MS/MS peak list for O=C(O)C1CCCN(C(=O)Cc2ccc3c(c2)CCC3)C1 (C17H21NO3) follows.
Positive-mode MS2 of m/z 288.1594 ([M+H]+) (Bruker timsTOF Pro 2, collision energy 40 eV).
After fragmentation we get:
#Peak m/z,RA,ion
131.086,100,C10H11+
84.081,24,C5H10N+
112.076,23,C6H10NO+
130.087,13,C6H12NO2+
91.055,9,C7H7+
116.062,5,C9H8+
129.070,4,C10H9+
115.055,4,C9H7+
Ion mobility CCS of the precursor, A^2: 169.3
